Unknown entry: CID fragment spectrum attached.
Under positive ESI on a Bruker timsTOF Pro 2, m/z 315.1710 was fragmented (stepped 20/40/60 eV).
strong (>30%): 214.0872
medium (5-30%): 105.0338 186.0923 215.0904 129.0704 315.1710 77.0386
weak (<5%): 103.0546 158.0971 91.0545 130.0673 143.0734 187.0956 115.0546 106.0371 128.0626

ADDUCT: [M+H]+
FORMULA: C18H22N2O3
GROUPS: amide; methoxy; benzene ring
SMILES: C1N(C(=O)CCCc2ncc(-c3ccccc3)o2)CC1(C)OC
